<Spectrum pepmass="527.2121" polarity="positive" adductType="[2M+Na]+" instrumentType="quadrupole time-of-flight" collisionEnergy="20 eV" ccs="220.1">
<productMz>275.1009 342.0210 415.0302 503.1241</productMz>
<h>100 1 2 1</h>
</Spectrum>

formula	C12H16N2O4
fragments	275.1009 C12H16N2NaO4+
